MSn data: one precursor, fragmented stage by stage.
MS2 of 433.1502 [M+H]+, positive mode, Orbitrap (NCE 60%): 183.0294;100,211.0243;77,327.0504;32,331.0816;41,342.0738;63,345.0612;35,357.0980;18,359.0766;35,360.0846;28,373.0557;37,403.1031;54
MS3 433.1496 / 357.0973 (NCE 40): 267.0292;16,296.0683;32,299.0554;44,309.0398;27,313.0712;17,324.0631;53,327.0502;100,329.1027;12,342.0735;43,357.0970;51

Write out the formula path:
C22H25O9+, minus C3H8O2 gives C19H17O7+
1. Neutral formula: C22H24O9
2. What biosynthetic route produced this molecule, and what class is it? Shikimates and Phenylpropanoids / Flavonoids / Flavonols
3. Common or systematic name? Hibiscetin heptamethyl ether
4. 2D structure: COc1cc(-c2oc3c(OC)c(OC)cc(OC)c3c(=O)c2OC)cc(OC)c1OC
5. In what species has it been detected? Murraya paniculata, Murraya exotica
